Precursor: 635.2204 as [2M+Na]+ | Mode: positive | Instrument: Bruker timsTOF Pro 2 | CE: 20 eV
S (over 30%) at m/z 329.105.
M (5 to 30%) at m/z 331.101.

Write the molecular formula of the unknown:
C14H18N4O2S
